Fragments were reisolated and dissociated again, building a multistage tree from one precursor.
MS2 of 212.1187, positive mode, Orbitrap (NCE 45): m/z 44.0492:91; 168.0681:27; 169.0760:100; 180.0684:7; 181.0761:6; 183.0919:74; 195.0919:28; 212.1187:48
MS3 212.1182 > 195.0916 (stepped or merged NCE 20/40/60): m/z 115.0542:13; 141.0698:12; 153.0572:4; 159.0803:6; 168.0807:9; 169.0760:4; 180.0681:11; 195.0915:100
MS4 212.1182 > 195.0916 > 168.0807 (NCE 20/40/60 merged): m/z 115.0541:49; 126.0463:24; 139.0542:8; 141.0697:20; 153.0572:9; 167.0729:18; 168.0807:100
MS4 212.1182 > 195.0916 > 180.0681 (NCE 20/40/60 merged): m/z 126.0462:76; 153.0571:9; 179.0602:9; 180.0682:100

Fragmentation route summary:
C13H14N3+ -(H3N)-> C13H11N2+ -(CHN)-> C12H10N+
C13H14N3+ -(H3N)-> C13H11N2+ -(CH3)-> C12H8N2+
1. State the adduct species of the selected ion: [M+H]+
2. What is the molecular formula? C13H13N3
3. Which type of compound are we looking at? Organoheterocyclic compounds > Benzazepines
4. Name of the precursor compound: Varenicline
5. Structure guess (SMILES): c1cnc2cc3c(cc2n1)C1CNCC3C1
